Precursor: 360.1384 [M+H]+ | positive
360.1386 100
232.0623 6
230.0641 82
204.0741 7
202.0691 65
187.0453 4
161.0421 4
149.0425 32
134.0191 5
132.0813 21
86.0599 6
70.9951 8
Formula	C18H21N3O3S
Rdbe	10
Name	4-[2-(2,4-dimethylphenyl)-4-methyl-1,3-thiazole-5-carbonyl]morpholine-2-carboxamide
Smiles	C1COC(C(N)=O)CN1C(=O)c1sc(-c2ccc(C)cc2C)nc1C
Instrument	Bruker timsTOF Pro 2
Collision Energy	20/40/60 eV combined
Ccs	186.6
